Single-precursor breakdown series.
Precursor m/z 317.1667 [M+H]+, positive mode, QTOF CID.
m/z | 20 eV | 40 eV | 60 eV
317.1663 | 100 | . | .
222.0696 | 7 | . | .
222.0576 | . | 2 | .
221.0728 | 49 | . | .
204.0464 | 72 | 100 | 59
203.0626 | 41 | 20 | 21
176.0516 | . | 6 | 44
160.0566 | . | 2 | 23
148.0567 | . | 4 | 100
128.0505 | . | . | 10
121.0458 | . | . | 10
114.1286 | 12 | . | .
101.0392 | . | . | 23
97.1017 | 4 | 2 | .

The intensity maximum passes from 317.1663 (C18H22FN2O2+) at low energy to 148.0567 (C9H7FN+) at high energy.
1. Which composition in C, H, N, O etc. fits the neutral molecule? C18H21FN2O2
2. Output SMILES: Cc1cc(F)cc2c(=O)c(C(=O)NC3CCCC3(C)C)c[nH]c12
